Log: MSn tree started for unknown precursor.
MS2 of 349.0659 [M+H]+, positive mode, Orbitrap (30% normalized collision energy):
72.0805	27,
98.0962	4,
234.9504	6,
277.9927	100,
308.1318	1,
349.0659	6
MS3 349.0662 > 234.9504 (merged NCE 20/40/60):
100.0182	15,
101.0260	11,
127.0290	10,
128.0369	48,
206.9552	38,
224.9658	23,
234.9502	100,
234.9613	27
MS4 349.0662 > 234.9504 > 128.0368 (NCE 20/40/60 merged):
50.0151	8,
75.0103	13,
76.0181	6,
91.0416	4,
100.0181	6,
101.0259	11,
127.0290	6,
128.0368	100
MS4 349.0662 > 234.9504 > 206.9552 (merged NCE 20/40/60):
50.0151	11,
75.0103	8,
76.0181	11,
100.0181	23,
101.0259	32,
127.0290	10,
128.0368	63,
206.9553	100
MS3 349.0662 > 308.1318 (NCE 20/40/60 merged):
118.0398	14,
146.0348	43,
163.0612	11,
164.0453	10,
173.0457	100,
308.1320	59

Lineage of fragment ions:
C15H18BrN4O+ -(C6H14N2)-> C9H4BrN2O+ -(CBrO)-> C8H4N2+
C15H18BrN4O+ -(C6H14N2)-> C9H4BrN2O+ -(CO)-> C8H4BrN2+
Question: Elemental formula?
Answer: C15H17BrN4O
Question: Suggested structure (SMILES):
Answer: O=C(NCCN1CCCC1)c1cc(Br)c2nccnc2c1
Question: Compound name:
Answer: 8-bromo-N-[2-(pyrrolidin-1-yl)ethyl]quinoxaline-6-carboxamide
